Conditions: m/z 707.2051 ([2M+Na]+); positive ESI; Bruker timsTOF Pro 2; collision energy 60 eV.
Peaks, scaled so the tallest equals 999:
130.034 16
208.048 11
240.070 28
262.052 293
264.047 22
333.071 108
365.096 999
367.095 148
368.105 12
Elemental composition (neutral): C15H22N2O3S2. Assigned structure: COC(=O)c1cc(C(C)(C)C)sc1NC(=O)N1CCSCC1.
